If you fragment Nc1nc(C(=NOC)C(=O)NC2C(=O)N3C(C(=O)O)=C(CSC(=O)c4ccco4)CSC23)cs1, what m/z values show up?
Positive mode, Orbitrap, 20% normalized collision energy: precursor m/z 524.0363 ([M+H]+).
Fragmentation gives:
# medium (5-30%)
95.0126 [C5H3O2+], 126.0119 [C4H4N3S+], 156.0224 [C5H6N3OS+], 167.0272 [C7H7N2OS+], 197.0487, 209.0126 [C7H5N4O2S+], 213.0437, 227.0051, 285.0105 [C9H9N4O3S2+], 324.0574
# tall (above 30% of base peak)
210.0203, 241.0384
